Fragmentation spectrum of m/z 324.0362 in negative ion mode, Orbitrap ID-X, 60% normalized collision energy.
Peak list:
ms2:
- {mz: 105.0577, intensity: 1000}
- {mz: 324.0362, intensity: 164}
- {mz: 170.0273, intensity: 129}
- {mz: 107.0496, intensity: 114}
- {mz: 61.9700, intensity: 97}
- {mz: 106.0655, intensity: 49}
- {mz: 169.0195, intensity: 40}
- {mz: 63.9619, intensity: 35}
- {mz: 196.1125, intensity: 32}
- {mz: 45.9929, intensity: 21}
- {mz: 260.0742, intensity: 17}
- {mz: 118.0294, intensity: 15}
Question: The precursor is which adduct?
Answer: [M-H]-
Question: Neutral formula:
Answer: C14H15NO4S2
Question: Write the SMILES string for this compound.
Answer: Cc1ccc(S(=O)(=O)NS(=O)(=O)c2ccc(C)cc2)cc1
